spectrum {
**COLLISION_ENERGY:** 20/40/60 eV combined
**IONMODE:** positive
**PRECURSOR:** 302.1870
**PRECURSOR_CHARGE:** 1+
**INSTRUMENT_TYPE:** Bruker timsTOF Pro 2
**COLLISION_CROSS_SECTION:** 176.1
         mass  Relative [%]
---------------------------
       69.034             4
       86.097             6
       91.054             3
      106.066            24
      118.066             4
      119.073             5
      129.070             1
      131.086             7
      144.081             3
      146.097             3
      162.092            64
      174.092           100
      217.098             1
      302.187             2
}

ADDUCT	[M+H]+
FORMULA	C17H23N3O2
DIAGNOSTIC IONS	91.054 = benzyl/tropylium
GROUPS	lactam; urea; benzene ring
SMILES	O=C(NCc1ccc(N2CCCC2=O)cc1)NC1CCCC1
